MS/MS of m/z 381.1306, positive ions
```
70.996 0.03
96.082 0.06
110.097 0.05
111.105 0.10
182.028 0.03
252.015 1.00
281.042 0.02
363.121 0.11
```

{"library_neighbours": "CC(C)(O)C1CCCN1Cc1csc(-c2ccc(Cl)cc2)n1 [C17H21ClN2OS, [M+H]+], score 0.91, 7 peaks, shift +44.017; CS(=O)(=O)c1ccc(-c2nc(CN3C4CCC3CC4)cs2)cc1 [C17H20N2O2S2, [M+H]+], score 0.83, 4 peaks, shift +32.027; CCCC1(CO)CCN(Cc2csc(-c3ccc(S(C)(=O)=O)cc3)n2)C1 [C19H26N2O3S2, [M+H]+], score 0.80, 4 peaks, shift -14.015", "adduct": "[M+H]+", "formula": "C18H24N2O3S2", "fragments": "363.121 C18H23N2O2S2+; 252.015 C11H10NO2S2+; 111.105 C7H13N+; 110.097 C7H12N+; 96.082 C6H10N+", "smiles": "CC(C)(O)C1CCCN1Cc1csc(-c2ccc(S(C)(=O)=O)cc2)n1", "instrument": "Bruker timsTOF Pro 2", "collision_energy": "40 eV", "ccs": "197.1"}
